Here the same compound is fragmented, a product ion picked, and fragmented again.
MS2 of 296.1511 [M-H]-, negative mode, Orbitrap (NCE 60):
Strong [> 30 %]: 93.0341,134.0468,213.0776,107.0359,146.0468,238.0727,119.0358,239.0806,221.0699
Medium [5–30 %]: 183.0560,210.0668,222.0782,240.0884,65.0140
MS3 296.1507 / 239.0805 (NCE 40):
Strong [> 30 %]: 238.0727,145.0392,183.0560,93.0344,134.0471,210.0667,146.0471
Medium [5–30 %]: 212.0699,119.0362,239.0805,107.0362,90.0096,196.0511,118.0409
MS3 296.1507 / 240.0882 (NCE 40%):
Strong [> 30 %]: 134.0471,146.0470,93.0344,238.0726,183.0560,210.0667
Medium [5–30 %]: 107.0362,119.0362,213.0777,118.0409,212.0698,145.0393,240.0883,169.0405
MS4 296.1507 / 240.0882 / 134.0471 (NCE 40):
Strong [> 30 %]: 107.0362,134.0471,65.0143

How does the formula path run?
C16H18N5O-, minus C4H9 gives C12H9N5O-
C16H18N5O-, minus C4H8 gives C12H10N5O-, minus C7H6O gives C5H4N5-
1. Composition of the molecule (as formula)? C16H19N5O
2. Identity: 2OH-BNPP1
3. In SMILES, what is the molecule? CC(C)(C)n1nc(Cc2ccccc2O)c2c(N)ncnc21
